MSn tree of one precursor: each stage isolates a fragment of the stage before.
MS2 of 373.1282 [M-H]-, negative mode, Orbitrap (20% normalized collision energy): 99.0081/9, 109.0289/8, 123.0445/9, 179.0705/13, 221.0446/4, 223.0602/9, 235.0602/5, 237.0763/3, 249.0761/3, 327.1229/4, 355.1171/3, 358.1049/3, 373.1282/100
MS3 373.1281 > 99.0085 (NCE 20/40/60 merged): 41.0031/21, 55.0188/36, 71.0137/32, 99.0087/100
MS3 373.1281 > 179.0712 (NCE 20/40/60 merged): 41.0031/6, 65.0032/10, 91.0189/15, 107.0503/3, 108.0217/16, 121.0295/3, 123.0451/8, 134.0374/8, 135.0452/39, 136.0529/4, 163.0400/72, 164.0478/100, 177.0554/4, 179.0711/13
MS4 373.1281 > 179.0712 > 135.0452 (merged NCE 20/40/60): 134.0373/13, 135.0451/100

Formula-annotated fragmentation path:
C20H21O7- -(C16H18O4)-> C4H3O3-
C20H21O7- -(C10H10O4)-> C10H11O3- -(C2H4O)-> C8H7O2-
Question: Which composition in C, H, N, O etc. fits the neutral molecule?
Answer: C20H22O7
Question: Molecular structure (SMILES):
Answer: COc1cc(CC2COC(=O)C2(O)Cc2ccc(O)c(OC)c2)ccc1O
Question: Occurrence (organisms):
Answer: Wikstroemia indica, Trachelospermum axillare, Bupleurum salicifolium, Trachelospermum asiaticum, among others
